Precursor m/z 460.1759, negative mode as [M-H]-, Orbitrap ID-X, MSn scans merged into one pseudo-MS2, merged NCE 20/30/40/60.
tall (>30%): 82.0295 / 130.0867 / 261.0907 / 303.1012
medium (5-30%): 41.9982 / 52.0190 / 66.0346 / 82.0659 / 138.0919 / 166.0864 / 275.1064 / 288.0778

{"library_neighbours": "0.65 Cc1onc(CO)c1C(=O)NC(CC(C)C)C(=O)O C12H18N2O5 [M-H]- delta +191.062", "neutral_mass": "461.1838", "candidate_formulas": "C27H27NO6 (-1.4 ppm), C17H29Cl2N9O2 (+2.3 ppm), C16H29F6NO7 (-3.6 ppm); 97 CHNOPSFCl formulas within 5 ppm", "formula": "C27H27NO6", "class": "Organoheterocyclic compounds > Benzofurans", "groups": "carboxylic acid, amide, benzene ring, furan", "smiles": "c1c2c(C)c(CC(=O)NC(CC(C)C)C(=O)O)c(=O)oc2cc2oc(C)c(-c3ccccc3)c12", "name": "EiM07-29288"}
